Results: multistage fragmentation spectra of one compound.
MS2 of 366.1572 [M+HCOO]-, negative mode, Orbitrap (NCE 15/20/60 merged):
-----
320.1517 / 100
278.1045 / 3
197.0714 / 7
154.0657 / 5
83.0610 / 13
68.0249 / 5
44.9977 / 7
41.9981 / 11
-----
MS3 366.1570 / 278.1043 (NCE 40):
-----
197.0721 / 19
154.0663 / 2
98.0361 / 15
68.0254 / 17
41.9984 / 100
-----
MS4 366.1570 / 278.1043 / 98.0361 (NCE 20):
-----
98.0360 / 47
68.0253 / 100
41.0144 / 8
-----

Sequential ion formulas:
C19H20N5O3-, minus C4H8O2 gives C15H12N5O-
Formula: C18H19N5O
Smiles: CC(C)n1ncnc1CNC(=O)c1cncc(-c2ccccc2)c1
